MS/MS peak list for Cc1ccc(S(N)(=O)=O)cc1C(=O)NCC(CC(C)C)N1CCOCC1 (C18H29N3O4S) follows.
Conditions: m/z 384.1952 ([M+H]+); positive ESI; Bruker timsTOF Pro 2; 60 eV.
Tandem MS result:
198.0229 100 C8H8NO3S+
106.0654 67 C7H8N+
89.0387 40 C7H5+
107.0493 28 C7H7O+
170.0279 25 C7H8NO2S+
79.0545 20 C6H7+
153.0010 18 C7H5O2S+
117.0338 16 C8H5O+
134.0604 16 C8H8NO+
77.0385 11 C6H5+
200.0208 8
100.0759 6 C5H10NO+
88.0757 6 C4H10NO+
91.0546 4 C7H7+
83.0861 3 C6H11+
122.0601 3 C7H8NO+
